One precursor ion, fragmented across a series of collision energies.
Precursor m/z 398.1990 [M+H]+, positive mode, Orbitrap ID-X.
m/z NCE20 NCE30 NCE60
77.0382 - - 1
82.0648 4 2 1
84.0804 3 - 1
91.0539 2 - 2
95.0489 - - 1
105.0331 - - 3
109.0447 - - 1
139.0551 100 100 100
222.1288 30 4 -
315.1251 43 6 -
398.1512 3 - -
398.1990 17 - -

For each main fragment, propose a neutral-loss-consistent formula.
222.1288 C13H17FNO+; 139.0551 C8H8FO+
Predicted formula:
C21H24FN5O2
Annotated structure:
COc1ccc(CN2CCC(Oc3ncc(-c4cnn(C)c4)cn3)CC2)cc1F
